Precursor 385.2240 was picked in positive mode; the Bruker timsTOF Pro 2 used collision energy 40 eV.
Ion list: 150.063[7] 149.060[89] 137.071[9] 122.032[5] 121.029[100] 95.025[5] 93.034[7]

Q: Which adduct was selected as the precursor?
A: [M+H]+
Q: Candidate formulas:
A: C21H28N4O3 (+1.5 ppm), C16H34FN2O5P (-5.8 ppm), C15H33ClN4O5 (+7.2 ppm); 58 CHNOPSFCl formulas within 10 ppm
Q: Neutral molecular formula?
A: C21H28N4O3
Q: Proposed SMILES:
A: CCCn1cc(C(=O)NC2CCN(C(=O)c3ccc(OCC)cc3)CC2)cn1
